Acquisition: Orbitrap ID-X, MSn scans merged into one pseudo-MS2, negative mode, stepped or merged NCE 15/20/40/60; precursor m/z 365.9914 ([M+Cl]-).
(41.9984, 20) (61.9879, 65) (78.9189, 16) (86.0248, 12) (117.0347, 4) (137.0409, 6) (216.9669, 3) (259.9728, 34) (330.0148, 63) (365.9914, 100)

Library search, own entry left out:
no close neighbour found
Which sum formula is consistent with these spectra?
C13H15BrFNO3
What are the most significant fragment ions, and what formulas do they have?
330.0148 C13H14BrFNO3-, 259.9728 C9H8BrFNO2-, 86.0248 C3H4NO2-, 78.9189 Br-, 41.9984 CNO-
Does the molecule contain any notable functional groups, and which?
amide; alcohol; benzene ring; aryl fluoride; aryl bromide
Structure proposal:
CC(O)(C(=O)NC1CC(O)C1)c1ccc(F)c(Br)c1
